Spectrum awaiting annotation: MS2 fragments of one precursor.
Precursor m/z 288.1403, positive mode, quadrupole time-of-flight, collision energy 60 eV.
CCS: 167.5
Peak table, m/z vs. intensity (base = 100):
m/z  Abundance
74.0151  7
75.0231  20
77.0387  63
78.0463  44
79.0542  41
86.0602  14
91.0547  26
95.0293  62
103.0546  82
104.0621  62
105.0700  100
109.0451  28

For [M+H]+ the neutral molecule weighs 288.1403 - 1.0073 = 287.1330.
Elemental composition C17H18FNO2 (+3.0 ppm, RDBE 9), picked from 22 formulas within 10 ppm.
Working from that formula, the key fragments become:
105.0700 C8H9+, loss of C9H10FNO2
104.0621 C8H8+, loss of C9H11FNO2
103.0546 C8H7+, loss of C9H12FNO2
95.0293 C6H4F+, loss of C11H15NO2
79.0542 C6H7+, loss of C11H12FNO2
78.0463 C6H6+, loss of C11H13FNO2
77.0387 C6H5+, loss of C11H14FNO2; phenyl
Answer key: 2-(4-fluorophenoxy)-N-(2-phenylethyl)propanamide (C17H18FNO2); SMILES C(=O)(NCCc1ccccc1)C(C)Oc1ccc(F)cc1
